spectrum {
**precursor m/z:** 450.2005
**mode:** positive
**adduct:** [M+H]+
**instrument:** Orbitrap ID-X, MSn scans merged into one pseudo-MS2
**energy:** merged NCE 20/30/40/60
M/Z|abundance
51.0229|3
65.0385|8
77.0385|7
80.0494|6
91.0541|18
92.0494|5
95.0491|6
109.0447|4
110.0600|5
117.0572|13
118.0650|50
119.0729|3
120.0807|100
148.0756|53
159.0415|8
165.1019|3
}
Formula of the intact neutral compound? C23H26F3N3O3
Are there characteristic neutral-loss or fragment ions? 91.0541 = benzyl/tropylium; 77.0385 = phenyl
Compound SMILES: O=C(NCc1cc2c([nH]c1=O)CCC2)NC(c1cccc(C(F)(F)F)c1)C1CCOCC1
